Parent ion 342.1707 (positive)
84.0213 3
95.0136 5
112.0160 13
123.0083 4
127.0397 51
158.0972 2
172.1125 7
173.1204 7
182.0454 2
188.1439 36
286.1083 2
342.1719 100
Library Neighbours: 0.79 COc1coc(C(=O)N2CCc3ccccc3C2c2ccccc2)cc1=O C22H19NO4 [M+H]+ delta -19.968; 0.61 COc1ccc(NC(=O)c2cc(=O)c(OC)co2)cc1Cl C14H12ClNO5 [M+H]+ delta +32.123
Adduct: [M+H]+
Formula: C20H23NO4
Fragments: 188.1439 C13H18N+; 173.1204 C12H15N+; 172.1125 C12H14N+; 127.0397 C6H7O3+; 95.0136 C5H3O2+
Groups: amide, methoxy, benzene ring
Smiles: C1CN(C(=O)c2cc(=O)c(OC)co2)Cc2cc(C(C)(C)C)ccc21
Instrument: Bruker timsTOF Pro 2
Collision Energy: stepped 20/40/60 eV
Ccs: 193.3
